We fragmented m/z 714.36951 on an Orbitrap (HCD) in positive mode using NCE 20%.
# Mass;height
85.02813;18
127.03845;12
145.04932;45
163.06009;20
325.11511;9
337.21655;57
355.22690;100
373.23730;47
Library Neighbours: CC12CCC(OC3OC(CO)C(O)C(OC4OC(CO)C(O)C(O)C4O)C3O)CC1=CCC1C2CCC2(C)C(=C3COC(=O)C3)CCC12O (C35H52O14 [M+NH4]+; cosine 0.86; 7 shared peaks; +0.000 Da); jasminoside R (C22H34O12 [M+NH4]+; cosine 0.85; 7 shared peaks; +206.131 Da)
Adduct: [M+NH4]+
Neutral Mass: 696.3357
Formula: C35H52O14
Fragments: 373.23730 C23H33O4+; 355.22690 C23H31O3+; 337.21655 C23H29O2+; 163.06009 C6H11O5+; 145.04932 C6H9O4+; 127.03845 C6H7O3+; 85.02813 C4H5O2+
Class: Lipids and lipid-like molecules > Steroids and steroid derivatives > Steroidal glycosides
Name: Xysmalorin
Smiles: CC12CCC(OC3OC(CO)C(O)C(O)C3OC3OC(CO)C(O)C(O)C3O)CC1=CCC1C2CCC2(C)C(C3=CC(=O)OC3)CCC12O
Main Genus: Xysmalobium
